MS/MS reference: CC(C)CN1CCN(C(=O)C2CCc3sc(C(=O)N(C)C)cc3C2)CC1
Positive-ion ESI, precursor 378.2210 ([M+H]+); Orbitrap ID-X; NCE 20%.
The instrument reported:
72.044;3.9
143.154;11.2
208.079;2.9
333.163;9.4
378.221;100.0
